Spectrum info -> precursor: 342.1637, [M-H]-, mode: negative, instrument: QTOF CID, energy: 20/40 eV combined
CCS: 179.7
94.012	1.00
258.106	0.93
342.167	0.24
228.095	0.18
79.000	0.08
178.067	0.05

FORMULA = C16H23F2N3O3
GROUPS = amide, alcohol, pyrrolidine, pyrazole
SMILES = FC(F)(C(=O)N1CC(CO)C(c2cnn(C)c2)C1)C1(O)CCCC1
